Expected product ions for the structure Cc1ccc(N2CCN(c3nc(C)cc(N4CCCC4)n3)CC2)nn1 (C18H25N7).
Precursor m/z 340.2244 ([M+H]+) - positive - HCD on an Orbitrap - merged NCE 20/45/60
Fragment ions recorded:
- +++ over 30%: 136.0869, 205.1448, 340.2239
- ++ 5 to 30%: 162.1026, 231.1606
- + up to 5%: 110.0712, 145.0761
